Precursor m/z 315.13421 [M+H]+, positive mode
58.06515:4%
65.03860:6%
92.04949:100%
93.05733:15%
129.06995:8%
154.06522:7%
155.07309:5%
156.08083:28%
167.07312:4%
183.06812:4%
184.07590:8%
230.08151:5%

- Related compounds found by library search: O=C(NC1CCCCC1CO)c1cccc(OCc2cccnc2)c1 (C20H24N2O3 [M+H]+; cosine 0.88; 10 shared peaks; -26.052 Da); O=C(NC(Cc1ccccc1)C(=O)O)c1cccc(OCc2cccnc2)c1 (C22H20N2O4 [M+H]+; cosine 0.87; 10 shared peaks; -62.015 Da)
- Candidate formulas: C17H18N2O4 (+0.9 ppm), C11H19N6O3P (+4.2 ppm), C14H25ClF2OS (-4.3 ppm), C15H23O5P (-4.4 ppm); 22 CHNOPSFCl formulas within 5 ppm
- Write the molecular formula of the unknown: C17H18N2O4
- Peak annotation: 184.07590 C12H10NO+; 167.07312 C12H9N+; 156.08083 C11H10N+; 155.07309 C11H9N+; 154.06522 C11H8N+; 93.05733 C6H7N+; 92.04949 C6H6N+; 65.03860 C5H5+
- Translate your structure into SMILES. OC(=O)C(C)(C)NC(=O)c1cccc(OCc2cccnc2)c1
- Instrument: Orbitrap ID-X
- Which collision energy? NCE 60
